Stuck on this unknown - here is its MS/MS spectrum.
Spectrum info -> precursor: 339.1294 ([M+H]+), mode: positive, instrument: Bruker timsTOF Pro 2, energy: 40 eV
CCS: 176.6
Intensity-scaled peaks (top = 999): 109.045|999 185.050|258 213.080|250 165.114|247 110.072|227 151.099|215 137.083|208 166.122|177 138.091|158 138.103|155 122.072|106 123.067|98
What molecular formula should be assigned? C15H19FN4O2S. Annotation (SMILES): Cn1c(CNS(=O)(=O)Cc2ccc(F)cc2)nnc1C1CCC1.
